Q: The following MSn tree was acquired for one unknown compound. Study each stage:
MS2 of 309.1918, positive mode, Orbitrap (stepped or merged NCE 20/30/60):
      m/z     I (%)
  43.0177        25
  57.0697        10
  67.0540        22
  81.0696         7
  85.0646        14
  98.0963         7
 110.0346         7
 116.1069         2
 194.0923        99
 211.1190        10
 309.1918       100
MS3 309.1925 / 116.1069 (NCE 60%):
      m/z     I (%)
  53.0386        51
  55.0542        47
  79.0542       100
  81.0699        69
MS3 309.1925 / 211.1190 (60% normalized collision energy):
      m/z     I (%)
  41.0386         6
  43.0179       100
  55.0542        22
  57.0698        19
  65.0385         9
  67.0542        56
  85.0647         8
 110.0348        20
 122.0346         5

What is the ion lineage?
C15H25N4O3+, minus C9H11N3O2 gives C6H14NO+
C15H25N4O3+, minus C6H10O gives C9H15N4O2+
{"adduct": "[M+H]+", "formula": "C15H24N4O3", "smiles": "O=C(Nc1cnn(CC2CCCO2)c1)NC1CCC(O)CC1"}
